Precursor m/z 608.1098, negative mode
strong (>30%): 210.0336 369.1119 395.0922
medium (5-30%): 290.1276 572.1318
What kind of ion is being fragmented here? [M+Cl]-. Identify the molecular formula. C25H22F3N7O4S. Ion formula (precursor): C25H22ClF3N7O4S-. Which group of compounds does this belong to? Organonitrogen compounds / Amines. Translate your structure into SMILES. FC(F)(F)Oc1ccc(NC(=O)Nc2ccc(N(C)c3ccnc(Nc4cccc(S(N)(=O)=O)c4)n3)cc2)cc1. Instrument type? Orbitrap ID-X. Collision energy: stepped or merged NCE 20/60.
